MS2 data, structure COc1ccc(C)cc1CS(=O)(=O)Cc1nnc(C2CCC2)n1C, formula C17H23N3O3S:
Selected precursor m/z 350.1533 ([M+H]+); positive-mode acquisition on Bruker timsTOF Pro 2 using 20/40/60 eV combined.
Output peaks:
strong (>30%): 105.0702 135.0809 151.1106 226.1342 254.1656 286.1918
medium (5-30%): 77.0384 79.0540 103.0545 107.0851 122.0717 123.0789 124.0868 150.1029 258.1604 350.1538
weak (<5%): 91.0543 97.0637 224.1183 285.1830
